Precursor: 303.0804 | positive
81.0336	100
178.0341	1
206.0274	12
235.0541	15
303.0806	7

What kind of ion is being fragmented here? [M+H]+. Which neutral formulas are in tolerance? C7H16ClFN6O2S (+1.1 ppm), C15H14N2O3S (+2.0 ppm), C18H10F4 (+4.2 ppm); 59 CHNOPSFCl formulas within 10 ppm. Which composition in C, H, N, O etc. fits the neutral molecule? C15H14N2O3S. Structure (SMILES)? O=c1[nH]c2sc3c(c2c(=O)n1Cc1ccco1)CCCC3. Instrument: Bruker timsTOF Pro 2. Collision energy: stepped 20/40/60 eV. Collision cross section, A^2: 164.9.
